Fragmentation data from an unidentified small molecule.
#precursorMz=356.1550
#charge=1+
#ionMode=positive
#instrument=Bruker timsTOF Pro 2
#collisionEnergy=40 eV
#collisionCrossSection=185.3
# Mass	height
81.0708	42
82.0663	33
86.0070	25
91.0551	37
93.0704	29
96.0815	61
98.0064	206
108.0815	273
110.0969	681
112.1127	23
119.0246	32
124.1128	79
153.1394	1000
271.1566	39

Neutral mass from [M+H]+: 356.1550 - 1.0073 = 355.1477 Da.
60 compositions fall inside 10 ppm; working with C18H21N5OS (+2.9 ppm; RDBE 11).
Annotated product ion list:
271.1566 C15H19N4O+, loss of C3H3NS
153.1394 C9H17N2+, loss of C9H5N3OS
124.1128 C8H14N+, loss of C10H8N4OS
110.0969 C7H12N+, loss of C11H10N4OS
108.0815 C7H10N+, loss of C11H12N4OS
98.0064 C4H4NS+, loss of C14H18N4O
96.0815 C6H10N+, loss of C12H12N4OS
91.0551 C7H7+, loss of C11H15N5OS
81.0708 C6H9+, loss of C12H13N5OS
Here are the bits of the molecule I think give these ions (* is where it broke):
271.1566 *CN(C)C1CC12CCN(C(=O)c1cc(C#N)c[nH]1)CC2
153.1394 *CN(C)C1CC12CCN(*)CC2
110.0969 *C1CC12CCN(*)CC2
108.0815 *C1CC12CCN(*)CC2
Conclusion: 5-(1-{methyl[(1,3-thiazol-2-yl)methyl]amino}-6-azaspiro[2.5]octane-6-carbonyl)-1H-pyrrole-3-carbonitrile, C18H21N5OS, CN(Cc1nccs1)C1CC12CCN(C(=O)c1cc(C#N)c[nH]1)CC2.
